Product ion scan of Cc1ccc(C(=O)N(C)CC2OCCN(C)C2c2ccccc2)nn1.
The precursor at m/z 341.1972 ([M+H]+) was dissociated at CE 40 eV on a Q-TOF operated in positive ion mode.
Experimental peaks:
164.0822 / 100 "C8H10N3O+"
121.0400 / 82 "C6H5N2O+"
93.0454 / 10 "C5H5N2+"
190.1229 / 8 "C12H16NO+"
99.0685 / 7
139.0505 / 4
91.0549 / 4 "C7H7+"
238.1346 / 4 "C15H16N3+"
117.0703 / 4 "C9H9+"
144.0815 / 3 "C10H10N+"
65.0394 / 3
145.0885 / 2 "C10H11N+"
